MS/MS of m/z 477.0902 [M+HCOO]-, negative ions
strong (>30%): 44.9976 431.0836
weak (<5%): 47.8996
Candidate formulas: C17H22FN2O6PS (-0.1 ppm), C15H25FO9S2 (-0.9 ppm), C16H16ClF3N6O3 (-1.0 ppm), C21H21ClN2O4S (+2.2 ppm), C12H17F4N6O5P (-3.3 ppm); 157 CHNOPSFCl formulas within 5 ppm
Top-ranked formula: C21H21ClN2O4S
Fragment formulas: 431.0836 C21H20ClN2O4S-
Best-matching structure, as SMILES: O=C(CS(=O)(=O)c1cn(Cc2ccc(Cl)cc2)c2ccccc12)N1CCOCC1
MS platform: Orbitrap ID-X
CE: NCE 15%
